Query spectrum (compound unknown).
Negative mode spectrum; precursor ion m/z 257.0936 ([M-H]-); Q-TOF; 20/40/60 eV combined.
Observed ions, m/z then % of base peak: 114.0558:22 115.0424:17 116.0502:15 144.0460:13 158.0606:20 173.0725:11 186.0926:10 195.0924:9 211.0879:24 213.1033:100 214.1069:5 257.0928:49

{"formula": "C14H14N2O3", "smiles": "O=C(O)CN(C(=O)c1ccc2[nH]ccc2c1)C1CC1", "name": "2-[N-cyclopropyl-1-(1H-indol-5-yl)formamido]acetic acid"}
